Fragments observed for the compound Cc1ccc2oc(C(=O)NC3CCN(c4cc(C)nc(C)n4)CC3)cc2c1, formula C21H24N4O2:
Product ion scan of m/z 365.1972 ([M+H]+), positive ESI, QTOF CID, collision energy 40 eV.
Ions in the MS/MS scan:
# high (>30%)
136.0877 [C7H10N3+]; 159.0452 [C10H7O2+]; 190.1347 [C11H16N3+]; 365.1983 [C21H25N4O2+]
# mid (5-30%)
162.1038 [C9H12N3+]
